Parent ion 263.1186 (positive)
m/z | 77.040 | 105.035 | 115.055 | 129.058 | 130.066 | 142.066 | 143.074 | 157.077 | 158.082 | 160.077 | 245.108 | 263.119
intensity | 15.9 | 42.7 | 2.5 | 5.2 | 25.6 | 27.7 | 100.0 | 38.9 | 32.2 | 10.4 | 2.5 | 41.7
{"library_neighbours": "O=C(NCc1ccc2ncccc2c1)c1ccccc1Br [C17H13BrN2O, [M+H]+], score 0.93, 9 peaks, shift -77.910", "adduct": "[M+H]+", "neutral_mass": "262.1106", "formula": "C17H14N2O", "fragments": "157.077 C10H9N2+; 143.074 C10H9N+; 142.066 C10H8N+; 130.066 C9H8N+; 105.035 C7H5O+", "name": "N-[(quinolin-6-yl)methyl]benzamide", "smiles": "O=C(NCc1ccc2ncccc2c1)c1ccccc1", "instrument": "Bruker timsTOF Pro 2", "collision_energy": "40 eV", "ccs": "167.5"}
